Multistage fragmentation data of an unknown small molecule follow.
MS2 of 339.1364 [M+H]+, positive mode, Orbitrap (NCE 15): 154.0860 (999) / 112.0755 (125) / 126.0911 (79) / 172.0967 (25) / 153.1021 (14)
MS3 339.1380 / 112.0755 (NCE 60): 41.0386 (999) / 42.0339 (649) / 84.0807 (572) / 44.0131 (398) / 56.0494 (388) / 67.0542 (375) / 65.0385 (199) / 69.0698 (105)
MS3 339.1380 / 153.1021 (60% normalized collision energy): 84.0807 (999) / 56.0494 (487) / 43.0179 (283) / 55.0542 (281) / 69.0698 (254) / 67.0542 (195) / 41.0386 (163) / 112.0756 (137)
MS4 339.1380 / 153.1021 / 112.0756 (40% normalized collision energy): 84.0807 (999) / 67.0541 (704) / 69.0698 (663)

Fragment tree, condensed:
C16H23N2O4S+, minus C10H13NO3S gives C6H10NO+
C16H23N2O4S+, minus C8H10O3S gives C8H13N2O+, minus C2H3N gives C6H10NO+
What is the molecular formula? C16H22N2O4S. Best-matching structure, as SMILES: CC(=O)N1CCCC(C(=O)NS(=O)(=O)c2ccc(C)c(C)c2)C1.
